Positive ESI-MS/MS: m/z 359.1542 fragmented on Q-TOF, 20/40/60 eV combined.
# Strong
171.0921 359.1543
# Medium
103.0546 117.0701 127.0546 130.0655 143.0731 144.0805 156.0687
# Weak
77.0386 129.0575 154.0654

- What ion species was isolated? [M+H]+
- Formula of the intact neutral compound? C18H22N4O2S
- Predicted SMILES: CC(NS(=O)(=O)CC1(C#N)CCCC1)c1cccc(-n2cccn2)c1
- Name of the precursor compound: 1-(1-cyanocyclopentyl)-N-{1-[3-(1H-pyrazol-1-yl)phenyl]ethyl}methanesulfonamide
